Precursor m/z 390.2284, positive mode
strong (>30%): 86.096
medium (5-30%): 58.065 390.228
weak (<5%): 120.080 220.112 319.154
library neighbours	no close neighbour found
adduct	[M+H]+
neutral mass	389.2216
formula	C23H27N5O
rdbe	13
smiles	Cc1nc2cc(NC(=O)Cc3c[nH]c4ccccc34)ccc2n1CCCN(C)C
instrument	Orbitrap ID-X
collision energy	NCE 30
